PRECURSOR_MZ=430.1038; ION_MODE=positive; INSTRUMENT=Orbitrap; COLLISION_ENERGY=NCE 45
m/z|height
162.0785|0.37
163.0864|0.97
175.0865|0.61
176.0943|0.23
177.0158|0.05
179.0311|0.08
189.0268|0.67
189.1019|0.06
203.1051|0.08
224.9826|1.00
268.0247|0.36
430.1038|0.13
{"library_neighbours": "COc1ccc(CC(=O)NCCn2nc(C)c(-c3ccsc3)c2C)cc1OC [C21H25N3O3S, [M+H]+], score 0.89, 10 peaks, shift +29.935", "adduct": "[M+H]+", "candidate_formulas": "C10H22F3N5O6S2 (+0.4 ppm), C23H15N3O6 (+1.0 ppm), C18H18F3N3O4S (-1.1 ppm), C15H25ClFN3O4S2 (+1.4 ppm); 129 CHNOPSFCl formulas within 5 ppm", "formula": "C18H18F3N3O4S", "smiles": "c1(-c2c(C)nn(CCNS(=O)(=O)c3ccc(OC(F)(F)F)cc3)c2C)ccco1"}
